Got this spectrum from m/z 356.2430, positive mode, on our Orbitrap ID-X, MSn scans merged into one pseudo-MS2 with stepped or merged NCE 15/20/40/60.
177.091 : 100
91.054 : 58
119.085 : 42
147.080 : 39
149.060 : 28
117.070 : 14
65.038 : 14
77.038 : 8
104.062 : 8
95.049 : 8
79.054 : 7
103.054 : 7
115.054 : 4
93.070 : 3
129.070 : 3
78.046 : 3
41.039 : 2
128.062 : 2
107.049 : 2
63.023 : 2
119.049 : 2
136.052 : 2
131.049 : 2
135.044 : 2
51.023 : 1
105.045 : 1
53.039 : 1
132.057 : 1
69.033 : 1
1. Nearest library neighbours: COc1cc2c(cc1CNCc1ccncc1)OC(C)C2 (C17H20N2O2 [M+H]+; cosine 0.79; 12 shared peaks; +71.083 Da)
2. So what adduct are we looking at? [M+NH4]+
3. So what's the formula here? C19H30O5
4. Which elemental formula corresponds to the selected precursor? C19H34NO5+
5. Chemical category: Organoheterocyclic compounds / Benzodioxoles
6. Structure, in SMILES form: CCCCOCCOCCOCc1cc2c(cc1CCC)OCO2
7. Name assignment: Piperonyl butoxide
